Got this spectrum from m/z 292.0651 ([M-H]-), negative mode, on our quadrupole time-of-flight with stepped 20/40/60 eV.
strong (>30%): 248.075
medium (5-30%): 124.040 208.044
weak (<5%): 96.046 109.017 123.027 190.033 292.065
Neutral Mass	293.0722
Precursor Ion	C14H14NO4S-
Fragments	248.075 C13H14NO2S-, 124.040 C6H6NO2-, 96.046 C5H6NO-
Formula	C14H15NO4S
Rdbe	8
Smiles	CC(Cc1ccsc1)N(C)C(=O)c1cc(C(=O)O)co1
